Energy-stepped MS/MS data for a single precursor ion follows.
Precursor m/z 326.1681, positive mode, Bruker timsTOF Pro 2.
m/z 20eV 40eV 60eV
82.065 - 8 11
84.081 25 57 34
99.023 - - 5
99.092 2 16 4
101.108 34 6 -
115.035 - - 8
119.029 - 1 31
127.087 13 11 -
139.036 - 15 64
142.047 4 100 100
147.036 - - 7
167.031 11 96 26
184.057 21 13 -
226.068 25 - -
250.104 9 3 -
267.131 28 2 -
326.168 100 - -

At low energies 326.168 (C16H22F2N3O2+) dominates the spectrum; 142.047 (C7H6F2N+) does so at high energies.
adduct	[M+H]+
fragments	267.131 C14H17F2N2O+, 226.068 C11H10F2NO2+, 184.057 C9H8F2NO+, 167.031 C9H5F2O+, 142.047 C7H6F2N+, 139.036 C8H5F2+, 127.087 C6H11N2O+, 119.029 C8H4F+
formula	C16H21F2N3O2
smiles	CC(=O)NC(CC(=O)N1CCCC(N)C1)c1ccc(F)cc1F
